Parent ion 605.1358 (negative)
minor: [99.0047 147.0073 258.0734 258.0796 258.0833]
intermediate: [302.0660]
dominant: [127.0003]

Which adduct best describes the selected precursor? [2M-H]-
Write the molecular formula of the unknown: C13H12F3NO4
Connectivity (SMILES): CC1CN(C(=O)c2cc(F)c(F)c(O)c2F)CC1C(=O)O
What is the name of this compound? rac-(3R,4R)-4-methyl-1-(2,4,5-trifluoro-3-hydroxybenzoyl)pyrrolidine-3-carboxylic acid
Instrument: Bruker timsTOF Pro 2
CE: 60 eV
CCS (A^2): 219.4
